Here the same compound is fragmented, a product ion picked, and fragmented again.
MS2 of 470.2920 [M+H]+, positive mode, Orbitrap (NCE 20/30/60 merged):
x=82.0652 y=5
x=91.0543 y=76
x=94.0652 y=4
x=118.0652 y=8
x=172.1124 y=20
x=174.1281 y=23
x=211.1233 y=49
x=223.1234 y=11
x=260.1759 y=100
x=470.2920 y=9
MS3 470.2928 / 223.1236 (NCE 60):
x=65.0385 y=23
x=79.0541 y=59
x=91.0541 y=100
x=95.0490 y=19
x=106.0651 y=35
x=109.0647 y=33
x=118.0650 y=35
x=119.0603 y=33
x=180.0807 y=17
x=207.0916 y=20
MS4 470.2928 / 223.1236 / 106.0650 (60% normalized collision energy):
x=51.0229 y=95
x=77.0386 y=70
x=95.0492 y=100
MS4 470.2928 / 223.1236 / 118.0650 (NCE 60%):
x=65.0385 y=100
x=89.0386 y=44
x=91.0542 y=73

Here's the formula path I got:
C29H36N5O+, minus C14H21N3O gives C15H15N2+, minus C8H7N gives C7H8N+
C29H36N5O+, minus C14H21N3O gives C15H15N2+, minus C7H7N gives C8H8N+
formula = C29H35N5O
class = Piperidines / Benzylpiperidines
smiles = Cc1ccc(-n2cc(C3=CCN(CC(=O)NC4CCN(Cc5ccccc5)CC4)CC3)cn2)cc1
name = N-(1-BENZYLPIPERIDIN-4-YL)-2-{4-[1-(4-METHYLPHENYL)-1H-PYRAZOL-4-YL]-1,2,3,6-TETRAHYDROPYRIDIN-1-YL}ACETAMIDE
